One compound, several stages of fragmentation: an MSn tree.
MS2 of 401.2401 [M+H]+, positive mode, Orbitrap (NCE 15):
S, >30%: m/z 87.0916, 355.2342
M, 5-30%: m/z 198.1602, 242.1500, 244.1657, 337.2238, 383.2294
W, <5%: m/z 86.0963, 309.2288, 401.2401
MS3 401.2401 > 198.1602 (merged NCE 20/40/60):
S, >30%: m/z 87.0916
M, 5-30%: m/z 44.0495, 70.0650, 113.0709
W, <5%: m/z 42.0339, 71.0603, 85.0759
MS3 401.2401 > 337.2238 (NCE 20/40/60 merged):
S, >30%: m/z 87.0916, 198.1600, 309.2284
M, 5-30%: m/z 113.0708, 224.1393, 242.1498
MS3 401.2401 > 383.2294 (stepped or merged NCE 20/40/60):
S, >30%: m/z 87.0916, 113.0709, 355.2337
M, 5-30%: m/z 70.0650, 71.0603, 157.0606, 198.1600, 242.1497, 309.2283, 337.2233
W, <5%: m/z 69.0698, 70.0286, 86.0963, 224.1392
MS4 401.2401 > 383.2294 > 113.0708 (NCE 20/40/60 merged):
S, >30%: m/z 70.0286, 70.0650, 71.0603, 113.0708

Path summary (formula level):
C18H33N4O6+ -(C8H13NO5)-> C10H20N3O+
C18H33N4O6+ -(CH4O3)-> C17H29N4O3+
C18H33N4O6+ -(H2O)-> C18H31N4O5+ -(C13H22N2O4)-> C5H9N2O+
1. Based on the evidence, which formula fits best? C18H32N4O6
2. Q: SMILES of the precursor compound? CCC(C)C(NC(=O)N1CCN(C(=O)NC(C(=O)O)C(C)CC)CC1)C(=O)O
